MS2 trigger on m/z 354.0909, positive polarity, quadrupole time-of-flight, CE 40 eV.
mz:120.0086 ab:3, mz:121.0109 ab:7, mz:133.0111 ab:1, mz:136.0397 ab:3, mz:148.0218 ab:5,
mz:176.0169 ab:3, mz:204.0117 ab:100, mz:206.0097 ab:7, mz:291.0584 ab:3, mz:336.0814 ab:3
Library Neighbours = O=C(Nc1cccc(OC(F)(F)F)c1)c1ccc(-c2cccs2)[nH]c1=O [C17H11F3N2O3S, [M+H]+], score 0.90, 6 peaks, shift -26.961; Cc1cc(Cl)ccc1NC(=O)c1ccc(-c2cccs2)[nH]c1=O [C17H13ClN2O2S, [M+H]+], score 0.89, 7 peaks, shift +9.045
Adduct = [M+H]+
Candidate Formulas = C10H17ClFN7O2S (-0.2 ppm), C18H15N3O3S (+0.6 ppm), C15H22ClF2NS2 (-4.0 ppm); 104 CHNOPSFCl formulas within 10 ppm
Formula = C18H15N3O3S
Fragments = 291.0584 C17H11N2OS+, 204.0117 C10H6NO2S+, 148.0218 C8H6NS+
Groups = amide, benzene ring, pyridine, thiophene
Smiles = NC(=O)Cc1ccc(NC(=O)c2ccc(-c3cccs3)[nH]c2=O)cc1
